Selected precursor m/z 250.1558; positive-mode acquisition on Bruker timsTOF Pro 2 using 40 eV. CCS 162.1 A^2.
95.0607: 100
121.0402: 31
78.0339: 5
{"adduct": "[M+H]+", "candidate_formulas": "C10H20FN3O3 (-1.4 ppm), C13H19N3O2 (+3.2 ppm), C11H24NO3P (-3.4 ppm), C12H24ClNO2 (-4.1 ppm), C8H20ClN7 (+6.6 ppm)", "formula": "C13H19N3O2", "precursor_ion": "C13H20N3O2+", "smiles": "C(=O)(NCC1(O)CCCCC1)Nc1ccncc1"}
